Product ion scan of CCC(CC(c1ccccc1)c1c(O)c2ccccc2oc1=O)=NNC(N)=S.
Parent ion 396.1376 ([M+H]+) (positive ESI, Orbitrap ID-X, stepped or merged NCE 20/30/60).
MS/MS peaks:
{"ms2": [
  {"mz": 396.1381, "intensity": 15},
  {"mz": 321.1361, "intensity": 39},
  {"mz": 320.1283, "intensity": 18},
  {"mz": 251.0698, "intensity": 100},
  {"mz": 244.0964, "intensity": 31},
  {"mz": 223.0749, "intensity": 10},
  {"mz": 217.0792, "intensity": 17},
  {"mz": 191.0333, "intensity": 35},
  {"mz": 183.0799, "intensity": 19},
  {"mz": 155.0849, "intensity": 17},
  {"mz": 147.1039, "intensity": 63},
  {"mz": 132.0803, "intensity": 10},
  {"mz": 129.0477, "intensity": 17},
  {"mz": 121.0279, "intensity": 19},
  {"mz": 71.0726, "intensity": 15},
  {"mz": 70.0647, "intensity": 10}
]}
